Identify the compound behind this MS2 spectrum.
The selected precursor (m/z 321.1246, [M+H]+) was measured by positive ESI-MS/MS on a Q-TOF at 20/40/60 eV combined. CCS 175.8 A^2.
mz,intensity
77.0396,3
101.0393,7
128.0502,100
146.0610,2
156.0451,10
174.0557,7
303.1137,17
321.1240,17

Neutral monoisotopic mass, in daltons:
320.1161
Any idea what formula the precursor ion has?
C19H17N2O3+
Fragment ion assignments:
303.1137 C19H15N2O2+; 174.0557 C10H8NO2+; 156.0451 C10H6NO+; 128.0502 C9H6N+; 101.0393 C8H5+
Ion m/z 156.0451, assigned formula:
C10H6NO+
Parent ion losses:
H2O (water) to 303.1137
Peaks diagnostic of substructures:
77.0396 = phenyl
What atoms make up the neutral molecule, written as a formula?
C19H16N2O3
Double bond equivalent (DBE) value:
13
Annotated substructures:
carboxylic acid, amide, benzene ring, pyridine
Q: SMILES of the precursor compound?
O=C(O)CCc1ccc(NC(=O)c2nccc3ccccc23)cc1
